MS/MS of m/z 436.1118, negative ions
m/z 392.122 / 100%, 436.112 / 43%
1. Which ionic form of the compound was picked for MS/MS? [M-H]-
2. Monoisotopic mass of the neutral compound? 437.1205
3. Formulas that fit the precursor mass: C24H13F2N7 (-2.2 ppm), C22H22ClF2NO4 (-3.4 ppm), C19H26Cl2FNO5 (+4.3 ppm); 125 CHNOPSFCl formulas within 5 ppm
4. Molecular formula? C22H22ClF2NO4
5. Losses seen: CO2 (carbon dioxide) to 392.122
6. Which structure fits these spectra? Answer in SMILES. CC1(C)CCC(C)(C)c2c1cc(C(=O)Nc1cc(F)c(C(=O)O)c(F)c1)c(O)c2Cl
7. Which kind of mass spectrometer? Orbitrap ID-X
8. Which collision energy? 20% (normalized)
